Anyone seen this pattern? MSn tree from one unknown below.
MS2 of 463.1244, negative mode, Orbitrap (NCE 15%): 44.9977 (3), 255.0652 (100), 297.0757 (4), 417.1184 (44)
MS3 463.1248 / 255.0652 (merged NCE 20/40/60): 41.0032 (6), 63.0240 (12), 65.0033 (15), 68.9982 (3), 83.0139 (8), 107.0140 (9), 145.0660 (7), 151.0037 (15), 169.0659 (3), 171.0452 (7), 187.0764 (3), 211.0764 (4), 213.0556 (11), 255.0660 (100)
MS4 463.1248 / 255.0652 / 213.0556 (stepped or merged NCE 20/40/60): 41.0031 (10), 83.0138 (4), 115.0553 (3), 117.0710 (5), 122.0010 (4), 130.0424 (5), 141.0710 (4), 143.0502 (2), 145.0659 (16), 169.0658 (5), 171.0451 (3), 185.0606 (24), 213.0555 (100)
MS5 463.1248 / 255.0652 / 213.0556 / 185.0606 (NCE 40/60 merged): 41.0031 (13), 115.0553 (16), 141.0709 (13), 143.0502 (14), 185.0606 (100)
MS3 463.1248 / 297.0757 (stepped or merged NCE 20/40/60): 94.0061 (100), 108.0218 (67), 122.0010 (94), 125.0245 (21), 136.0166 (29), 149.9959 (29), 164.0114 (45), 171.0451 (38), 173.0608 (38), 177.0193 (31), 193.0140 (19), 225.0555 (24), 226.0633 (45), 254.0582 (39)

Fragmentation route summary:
C22H23O11-, minus C7H12O7 gives C15H11O4-, minus C2H2O gives C13H9O3-, minus CO gives C12H9O2-
C22H23O11-, minus C5H10O6 gives C17H13O5-
Adduct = [M+HCOO]-
Formula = C21H22O9
Class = Phenylpropanoids and polyketides / Flavonoids
Np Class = Shikimates and Phenylpropanoids; Flavonoids; Flavanones
Smiles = O=C1CC(c2ccccc2)Oc2cc(OC3OC(CO)C(O)C(O)C3O)cc(O)c21
Name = Pinocembrin-7-O-D-glucoside
